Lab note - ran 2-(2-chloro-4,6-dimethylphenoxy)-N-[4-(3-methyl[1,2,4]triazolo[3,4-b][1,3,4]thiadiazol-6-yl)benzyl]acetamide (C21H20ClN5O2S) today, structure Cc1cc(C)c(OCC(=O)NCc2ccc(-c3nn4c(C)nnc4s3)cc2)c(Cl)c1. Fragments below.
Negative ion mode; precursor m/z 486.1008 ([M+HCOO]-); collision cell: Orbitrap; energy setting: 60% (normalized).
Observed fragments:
41.9980 (6)[CNO-] 44.9977 (25) 113.0049 (4) 155.0262 (100)[C8H8ClO-]
